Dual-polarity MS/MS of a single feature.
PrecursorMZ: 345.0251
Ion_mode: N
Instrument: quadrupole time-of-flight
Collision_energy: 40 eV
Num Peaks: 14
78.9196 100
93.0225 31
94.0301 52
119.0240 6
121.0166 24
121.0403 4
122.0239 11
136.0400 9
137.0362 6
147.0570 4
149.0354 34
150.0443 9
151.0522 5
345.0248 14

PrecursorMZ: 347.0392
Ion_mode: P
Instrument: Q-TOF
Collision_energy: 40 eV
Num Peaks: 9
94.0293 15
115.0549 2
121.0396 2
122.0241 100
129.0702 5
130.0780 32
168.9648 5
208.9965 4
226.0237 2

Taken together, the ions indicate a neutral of 346.0324 from 345.0251 as [M-H]-, 346.0319 from 347.0392 as [M+H]+.
{"formula": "C16H15BrN2O2", "fragments": "from the [M+H]+ precursor, 168.9648 C7H6Br+, 130.0780 C10H10+, 129.0702 C10H9+, 122.0241 C6H4NO2+, 94.0293 C5H4NO+", "name": "3-{3-[(4-bromophenyl)methyl]azetidine-1-carbonyl}pyridin-2-ol", "smiles": "O=C(c1cccnc1O)N1CC(Cc2ccc(Br)cc2)C1"}
